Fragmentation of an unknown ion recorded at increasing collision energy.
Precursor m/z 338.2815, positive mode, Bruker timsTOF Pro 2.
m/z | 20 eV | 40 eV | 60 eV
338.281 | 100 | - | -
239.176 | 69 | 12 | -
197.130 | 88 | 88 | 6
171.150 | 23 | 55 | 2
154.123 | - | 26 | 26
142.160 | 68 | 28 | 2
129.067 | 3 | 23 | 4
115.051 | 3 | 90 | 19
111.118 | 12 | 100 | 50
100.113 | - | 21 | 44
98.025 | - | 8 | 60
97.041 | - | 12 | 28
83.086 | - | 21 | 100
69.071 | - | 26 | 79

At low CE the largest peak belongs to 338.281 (C19H36N3O2+); by high CE, 83.086 (C6H11+) is largest.
{"adduct": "[M+H]+", "fragments": "239.176 C13H23N2O2+, 197.130 C10H17N2O2+, 171.150 C9H19N2O+, 154.123 C9H16NO+, 142.160 C9H20N+, 129.067 C5H9N2O2+, 115.051 C4H7N2O2+, 111.118 C8H15+", "formula": "C19H35N3O2", "name": "N-cyclohexyl-3-{[cyclooctyl(methyl)carbamoyl]amino}propanamide", "smiles": "CN(C(=O)NCCC(=O)NC1CCCCC1)C1CCCCCCC1"}
